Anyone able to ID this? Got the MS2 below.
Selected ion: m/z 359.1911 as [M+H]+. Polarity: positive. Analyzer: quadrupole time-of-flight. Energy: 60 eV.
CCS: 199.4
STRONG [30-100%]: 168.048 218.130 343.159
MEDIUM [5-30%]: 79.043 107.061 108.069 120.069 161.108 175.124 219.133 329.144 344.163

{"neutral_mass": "358.1827", "precursor_ion": "C19H27N4OS+", "fragments": "343.159 C18H23N4OS+; 218.130 C12H16N3O+; 168.048 C8H10NOS+", "formula": "C19H26N4OS", "smiles": "CC(C)(C)c1nc(C(=O)NCC2CCN(c3ccncc3)CC2)cs1"}
